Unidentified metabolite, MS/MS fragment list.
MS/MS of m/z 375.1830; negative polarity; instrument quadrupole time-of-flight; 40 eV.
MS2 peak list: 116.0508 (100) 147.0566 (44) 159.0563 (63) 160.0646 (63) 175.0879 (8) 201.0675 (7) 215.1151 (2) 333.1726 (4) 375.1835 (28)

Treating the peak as [M-H]- leaves a neutral of 375.1830 + 1.0073 = 376.1903 Da.
70 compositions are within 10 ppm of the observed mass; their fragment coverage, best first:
C13H26FN8O2P +0.6 ppm, 100%
C19H25FN4O3 -2.1 ppm, 100%
C22H24N4O2 +0.9 ppm, 99%
C20H29N2O3P -3.5 ppm, 99%
C12H25FN10OS -3.9 ppm, 99%
Fragment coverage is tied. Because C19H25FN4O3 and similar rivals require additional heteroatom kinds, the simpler C22H24N4O2 is chosen (+0.9 ppm; RDBE 13).
Top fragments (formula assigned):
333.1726 C20H21N4O-, loss of C2H2O
201.0675 C11H9N2O2-, loss of C11H14N2
175.0879 C10H11N2O-, loss of C12H12N2O
160.0646 C9H8N2O-, loss of C13H15N2O
159.0563 C9H7N2O-, loss of C13H16N2O
147.0566 C8H7N2O-, loss of C14H16N2O
116.0508 C8H6N-, loss of C14H17N3O2
The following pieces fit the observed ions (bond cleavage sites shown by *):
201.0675 *C(=O)CCc1c(C)[nH]c(=O)c(C#N)c1C
175.0879 *CCc1c(C)[nH]c(=O)c(C#N)c1C
160.0646 *Cc1c(C)[nH]c(=O)c(C#N)c1C
159.0563 *Cc1c(C)[nH]c(=O)c(C#N)c1C
The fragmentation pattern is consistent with Cc1[nH]c(=O)c(C#N)c(C)c1CCC(=O)NCCCn1ccc2ccccc21, formula C22H24N4O2.
